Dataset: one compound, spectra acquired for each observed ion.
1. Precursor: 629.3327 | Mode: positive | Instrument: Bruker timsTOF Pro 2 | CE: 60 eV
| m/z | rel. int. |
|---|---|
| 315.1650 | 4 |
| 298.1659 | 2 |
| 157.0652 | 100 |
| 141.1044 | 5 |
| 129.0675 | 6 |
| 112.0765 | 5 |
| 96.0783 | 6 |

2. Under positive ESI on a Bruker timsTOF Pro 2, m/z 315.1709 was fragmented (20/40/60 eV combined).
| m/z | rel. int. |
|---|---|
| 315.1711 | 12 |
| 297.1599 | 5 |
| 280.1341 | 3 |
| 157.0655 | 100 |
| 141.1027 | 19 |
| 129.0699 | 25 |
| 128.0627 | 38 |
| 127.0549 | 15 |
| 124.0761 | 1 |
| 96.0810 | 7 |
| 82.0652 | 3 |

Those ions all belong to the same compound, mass 314.1627 from 629.3327 as [2M+H]+, 314.1636 from 315.1709 as [M+H]+.
Molecular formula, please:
C18H22N2O3
Base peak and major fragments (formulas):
from the [2M+H]+ precursor, 157.0652 C11H9O+, 129.0675 C5H9N2O2+, 112.0765 C6H10NO+
2D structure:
NC(=O)CC1(O)CCCN(C(=O)c2ccc3c(c2)CCC=C3)C1
Substance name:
2-[1-(7,8-dihydronaphthalene-2-carbonyl)-3-hydroxypiperidin-3-yl]acetamide
